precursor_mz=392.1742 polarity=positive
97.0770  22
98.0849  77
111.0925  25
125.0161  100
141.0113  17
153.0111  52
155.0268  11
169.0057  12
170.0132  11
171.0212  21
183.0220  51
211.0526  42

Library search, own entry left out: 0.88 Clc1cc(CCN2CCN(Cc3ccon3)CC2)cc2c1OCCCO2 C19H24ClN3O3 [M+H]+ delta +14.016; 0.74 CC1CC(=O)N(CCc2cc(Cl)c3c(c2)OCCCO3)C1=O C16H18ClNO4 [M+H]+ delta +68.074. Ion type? [M+H]+. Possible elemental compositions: C20H26ClN3O3 (+1.7 ppm), C13H31ClN3O6P (+7.7 ppm), C17H25F3N3O2P (+8.4 ppm), C13H31FN3O5PS (-9.4 ppm); 102 CHNOPSFCl formulas within 10 ppm. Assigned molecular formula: C20H26ClN3O3. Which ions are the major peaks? 211.0526 C11H12ClO2+, 171.0212 C8H8ClO2+, 153.0111 C8H6ClO+, 141.0113 C7H6ClO+, 125.0161 C7H6Cl+, 111.0925 C6H11N2+, 98.0849 C5H10N2+, 97.0770 C5H9N2+. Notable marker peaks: 125.0161 = chlorobenzyl. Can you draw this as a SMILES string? Cc1cc(CN2CCN(CCc3cc(Cl)c4c(c3)OCCCO4)CC2)no1. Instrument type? Bruker timsTOF Pro 2. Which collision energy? 60 eV. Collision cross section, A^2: 187.8.
